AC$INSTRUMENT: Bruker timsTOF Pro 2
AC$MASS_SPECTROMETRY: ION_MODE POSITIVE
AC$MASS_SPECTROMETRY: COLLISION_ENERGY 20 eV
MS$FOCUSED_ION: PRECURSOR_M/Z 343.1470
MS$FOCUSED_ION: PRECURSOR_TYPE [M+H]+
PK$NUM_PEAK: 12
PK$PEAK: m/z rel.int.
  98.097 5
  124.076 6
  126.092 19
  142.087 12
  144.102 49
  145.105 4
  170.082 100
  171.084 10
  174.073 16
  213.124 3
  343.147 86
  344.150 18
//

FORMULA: C16H20F2N2O4
SMILES: CC1CN(C(=O)NCCOc2ccc(F)cc2F)CCC1C(=O)O
